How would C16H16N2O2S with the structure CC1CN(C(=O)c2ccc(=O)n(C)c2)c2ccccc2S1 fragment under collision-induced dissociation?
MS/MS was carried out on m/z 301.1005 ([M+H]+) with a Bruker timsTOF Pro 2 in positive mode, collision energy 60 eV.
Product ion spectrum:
227.082=1.00 C13H11N2O2+ | 216.035=0.17 C11H8N2OS+ | 212.058=0.32 C12H8N2O2+ | 202.032=0.12 | 189.025=0.13 | 184.064=0.38 C11H8N2O+ | 173.029=0.13 C10H7NS+ | 172.021=0.15 C10H6NS+ | 136.022=0.26 C7H6NS+ | 109.052=0.60 C6H7NO+ | 108.045=0.19 C6H6NO+ | 106.029=0.14 C6H4NO+ | 96.003=0.15 | 84.045=0.11 C4H6NO+ | 81.058=0.21 C5H7N+ | 80.050=0.56 C5H6N+
Ion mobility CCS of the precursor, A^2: 170.2
